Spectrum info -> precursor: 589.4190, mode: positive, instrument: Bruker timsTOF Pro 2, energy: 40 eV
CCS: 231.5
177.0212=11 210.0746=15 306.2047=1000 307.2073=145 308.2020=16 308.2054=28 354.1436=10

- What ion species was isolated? [2M+Na]+
- From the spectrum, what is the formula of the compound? C16H29NO3
- Assign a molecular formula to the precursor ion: C32H58N2NaO6+
- Assigned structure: O=C(NCC1(C)CCCCC1O)C(C)C1CCOCC1
